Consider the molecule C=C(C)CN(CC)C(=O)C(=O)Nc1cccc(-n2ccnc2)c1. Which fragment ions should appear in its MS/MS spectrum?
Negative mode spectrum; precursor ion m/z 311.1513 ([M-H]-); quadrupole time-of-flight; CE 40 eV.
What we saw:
+ [≤ 5 %]: m/z 131.061
++ [5–30 %]: m/z 107.061 [C6H7N2-]	133.041 [C7H5N2O-]	143.061 [C9H7N2-]	184.051 [C10H6N3O-]	186.102	212.121
+++ [> 30 %]: m/z 158.072 [C9H8N3-]
Ion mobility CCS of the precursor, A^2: 181.2
